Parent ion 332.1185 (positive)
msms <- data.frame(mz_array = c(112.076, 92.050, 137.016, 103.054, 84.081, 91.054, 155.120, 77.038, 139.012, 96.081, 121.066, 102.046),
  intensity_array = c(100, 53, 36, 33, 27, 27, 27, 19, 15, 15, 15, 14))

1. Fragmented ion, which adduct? [M+H]+
2. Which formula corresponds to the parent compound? C15H17N5O2S
3. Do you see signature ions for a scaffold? 91.054 = benzyl/tropylium, 77.038 = phenyl
4. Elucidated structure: Cc1cc(CNc2ccc3nnc(C)n3n2)ccc1S(C)(=O)=O
5. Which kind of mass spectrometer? Bruker timsTOF Pro 2
6. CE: 60 eV
7. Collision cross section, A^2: 184.1
